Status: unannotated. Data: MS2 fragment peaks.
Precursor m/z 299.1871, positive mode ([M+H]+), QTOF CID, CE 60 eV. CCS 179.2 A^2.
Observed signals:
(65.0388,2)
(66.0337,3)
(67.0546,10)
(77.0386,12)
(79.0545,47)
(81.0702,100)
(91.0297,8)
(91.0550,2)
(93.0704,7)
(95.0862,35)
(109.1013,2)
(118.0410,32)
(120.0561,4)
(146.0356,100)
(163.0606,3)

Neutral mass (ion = [M+H]+): 299.1871 - 1.0073 = 298.1798 Da.
Of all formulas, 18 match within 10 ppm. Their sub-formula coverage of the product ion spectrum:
C17H22N4O +1.6 ppm, 100%
C14H23FN4O2 -2.3 ppm, 99%
C15H27N2O2P -4.0 ppm, 99%
C16H27ClN2O -4.6 ppm, 97%
Going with C17H22N4O here - most fragments fit it, +1.6 ppm off, RDBE 9.
Going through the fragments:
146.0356 C7H4N3O+, loss of C10H19N
118.0410 C6H4N3+, loss of C11H19NO
95.0862 C7H11+, loss of C10H12N4O
93.0704 C7H9+, loss of C10H14N4O
81.0702 C6H9+, loss of C11H14N4O
79.0545 C6H7+, loss of C11H16N4O
67.0546 C5H7+, loss of C12H16N4O
Substructures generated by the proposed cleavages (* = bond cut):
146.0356 *C(=O)c1cn2cccnc2n1
118.0410 *c1cn2cccnc2n1
Identification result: N-{1,7,7-trimethylbicyclo[2.2.1]heptan-2-yl}imidazo[1,2-a]pyrimidine-2-carboxamide (C17H22N4O) with SMILES CC1(C)C2CCC1(C)C(NC(=O)c1cn3cccnc3n1)C2.
Why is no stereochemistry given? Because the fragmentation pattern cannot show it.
